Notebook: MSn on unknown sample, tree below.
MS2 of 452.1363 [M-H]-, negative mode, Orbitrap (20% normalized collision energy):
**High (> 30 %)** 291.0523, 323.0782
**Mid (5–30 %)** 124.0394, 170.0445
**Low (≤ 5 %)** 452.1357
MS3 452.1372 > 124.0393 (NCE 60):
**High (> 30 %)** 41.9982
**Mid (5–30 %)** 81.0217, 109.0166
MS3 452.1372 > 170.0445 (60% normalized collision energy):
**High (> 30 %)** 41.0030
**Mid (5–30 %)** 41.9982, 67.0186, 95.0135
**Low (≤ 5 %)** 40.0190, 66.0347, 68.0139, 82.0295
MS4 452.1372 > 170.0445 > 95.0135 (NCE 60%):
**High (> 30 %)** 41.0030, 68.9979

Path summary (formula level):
C24H23ClN3O4- -(C17H15ClN2)-> C7H8NO4- -(C2H5NO2)-> C5H3O2-
{"formula": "C24H24ClN3O4", "class": "Peptidomimetics / Hybrid peptides", "smiles": "COC(=O)C(Cc1c[nH]c2ccccc12)NC(=O)C1CC(=O)N(Cc2ccc(Cl)cc2)C1"}
